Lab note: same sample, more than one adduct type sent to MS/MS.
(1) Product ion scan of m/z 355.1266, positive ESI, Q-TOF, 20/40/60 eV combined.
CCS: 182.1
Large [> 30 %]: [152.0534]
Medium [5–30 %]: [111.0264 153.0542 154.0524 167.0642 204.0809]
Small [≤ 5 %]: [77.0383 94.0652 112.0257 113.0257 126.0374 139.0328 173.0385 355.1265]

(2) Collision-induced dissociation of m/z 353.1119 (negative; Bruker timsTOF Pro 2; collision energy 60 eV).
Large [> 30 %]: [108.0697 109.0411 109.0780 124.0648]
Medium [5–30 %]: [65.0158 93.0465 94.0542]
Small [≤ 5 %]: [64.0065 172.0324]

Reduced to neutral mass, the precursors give 354.1193 from 355.1266 as [M+H]+; 354.1192 from 353.1119 as [M-H]-.
1. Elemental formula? C15H22N4O2S2
2. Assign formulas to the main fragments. from the [M+H]+ precursor, 167.0642 C8H11N2S+, 152.0534 C8H10NS+, 111.0264 C6H7S+
3. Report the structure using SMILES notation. Cc1nc2c(s1)C(N(C)S(=O)(=O)c1c[nH]c(C(C)C)n1)CCC2
